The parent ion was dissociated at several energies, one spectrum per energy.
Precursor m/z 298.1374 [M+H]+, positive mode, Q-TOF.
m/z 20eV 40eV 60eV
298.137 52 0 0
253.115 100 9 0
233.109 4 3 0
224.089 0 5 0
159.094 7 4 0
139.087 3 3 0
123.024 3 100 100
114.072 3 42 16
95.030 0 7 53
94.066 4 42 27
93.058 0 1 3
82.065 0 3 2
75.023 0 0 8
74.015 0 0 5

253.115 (C13H15F2N2O+) is most intense at low collision energy but is overtaken by 123.024 (C7H4FO+) at high collision energy.
1. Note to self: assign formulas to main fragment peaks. 253.115 C13H15F2N2O+, 123.024 C7H4FO+, 114.072 C6H9FN+, 95.030 C6H4F+, 94.066 C6H8N+
2. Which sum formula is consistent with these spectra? C14H17F2N3O2
3. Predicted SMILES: NC(=O)CN1CC(F)CC1CNC(=O)c1ccccc1F
